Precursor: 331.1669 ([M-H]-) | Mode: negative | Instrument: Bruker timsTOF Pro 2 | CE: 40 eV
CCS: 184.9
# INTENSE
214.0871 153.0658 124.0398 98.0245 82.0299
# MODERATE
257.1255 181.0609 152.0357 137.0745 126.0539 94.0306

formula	C18H24N2O4
smiles	CCOC(=O)C(C)NC(=O)C1CC(=O)N(CCc2ccccc2)C1
